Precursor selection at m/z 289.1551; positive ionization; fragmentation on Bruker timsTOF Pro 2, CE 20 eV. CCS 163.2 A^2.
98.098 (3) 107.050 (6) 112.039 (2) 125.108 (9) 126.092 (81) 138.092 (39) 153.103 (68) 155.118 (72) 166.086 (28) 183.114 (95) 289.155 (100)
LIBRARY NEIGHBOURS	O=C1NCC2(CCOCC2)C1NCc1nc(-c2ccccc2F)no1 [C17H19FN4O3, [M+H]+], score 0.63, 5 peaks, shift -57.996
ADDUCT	[M+H-H2O]+
NEUTRAL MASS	306.1580
CANDIDATE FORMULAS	C9H22N8O2S (-0.8 ppm), C16H22N2O4 (+1.4 ppm), C14H27O5P (-4.0 ppm); 24 CHNOPSFCl formulas within 10 ppm
FORMULA	C16H22N2O4
PRECURSOR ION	C16H21N2O3+
FRAGMENTS	183.114 C9H15N2O2+; 166.086 C9H12NO2+; 155.118 C8H15N2O+; 153.103 C8H13N2O+; 138.092 C8H12NO+; 126.092 C7H12NO+; 125.108 C7H13N2+; 107.050 C7H7O+
DIAGNOSTIC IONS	107.050 = hydroxybenzyl
GROUPS	amide; lactam; alcohol; benzene ring
SMILES	O=C(COc1ccc(CO)cc1)NC1CCC(=O)NC1(C)C
